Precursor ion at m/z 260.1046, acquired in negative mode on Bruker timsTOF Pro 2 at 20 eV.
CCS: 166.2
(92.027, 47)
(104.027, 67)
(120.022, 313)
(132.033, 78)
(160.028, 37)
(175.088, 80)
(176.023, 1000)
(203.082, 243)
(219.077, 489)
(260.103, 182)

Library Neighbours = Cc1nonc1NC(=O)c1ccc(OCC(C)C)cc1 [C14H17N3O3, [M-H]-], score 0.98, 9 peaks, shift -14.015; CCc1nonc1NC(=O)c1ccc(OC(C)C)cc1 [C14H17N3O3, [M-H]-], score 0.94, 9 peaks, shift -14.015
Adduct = [M-H]-
Candidate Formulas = C13H15N3O3 (+2.0 ppm), C8H16ClN7O (+5.3 ppm), C11H12FN7 (-7.4 ppm); 15 CHNOPSFCl formulas within 10 ppm
Formula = C13H15N3O3
Smiles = CCCOc1ccc(C(=O)Nc2nonc2C)cc1
